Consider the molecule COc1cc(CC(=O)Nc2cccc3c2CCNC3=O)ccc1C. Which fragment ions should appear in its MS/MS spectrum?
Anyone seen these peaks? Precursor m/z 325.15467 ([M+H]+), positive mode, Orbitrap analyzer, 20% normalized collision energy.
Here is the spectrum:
strong (>30%): 325.15509 [C19H21N2O3+] 163.08670 [C9H11N2O+]
medium (5-30%): 146.06009 [C9H8NO+] 135.08048 [C9H11O+]
